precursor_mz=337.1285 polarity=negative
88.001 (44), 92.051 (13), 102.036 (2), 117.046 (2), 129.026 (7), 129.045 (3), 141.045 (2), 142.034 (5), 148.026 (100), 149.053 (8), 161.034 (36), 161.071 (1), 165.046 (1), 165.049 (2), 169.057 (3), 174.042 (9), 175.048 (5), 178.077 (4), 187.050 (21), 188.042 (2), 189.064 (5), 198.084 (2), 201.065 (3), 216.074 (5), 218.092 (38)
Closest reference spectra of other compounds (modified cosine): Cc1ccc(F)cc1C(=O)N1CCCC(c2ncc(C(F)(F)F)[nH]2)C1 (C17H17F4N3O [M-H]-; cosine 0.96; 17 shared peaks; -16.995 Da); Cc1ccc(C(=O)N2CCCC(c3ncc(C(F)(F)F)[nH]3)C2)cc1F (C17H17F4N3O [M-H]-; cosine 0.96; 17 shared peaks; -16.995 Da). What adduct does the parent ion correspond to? [M-H]-. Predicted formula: C16H17F3N4O. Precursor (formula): C16H16F3N4O-. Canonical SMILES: Cc1ncccc1C(=O)N1CCCC(c2ncc(C(F)(F)F)[nH]2)C1. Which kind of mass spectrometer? Bruker timsTOF Pro 2. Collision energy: 60 eV. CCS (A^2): 172.8.
